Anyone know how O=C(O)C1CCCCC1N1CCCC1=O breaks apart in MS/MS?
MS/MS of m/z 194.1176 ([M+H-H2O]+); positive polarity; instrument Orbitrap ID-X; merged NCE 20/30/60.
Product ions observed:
add_peak(41.0385, 3)
add_peak(53.0384, 6)
add_peak(79.0539, 35)
add_peak(81.0696, 63)
add_peak(86.0597, 11)
add_peak(109.0645, 100)
add_peak(194.1177, 35)
